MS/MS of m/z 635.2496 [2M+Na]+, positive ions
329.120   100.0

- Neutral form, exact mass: 306.1304
- Predicted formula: C12H17F3N4O2
- Instrument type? Bruker timsTOF Pro 2
- Which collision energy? 40 eV
- Collision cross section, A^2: 248.5
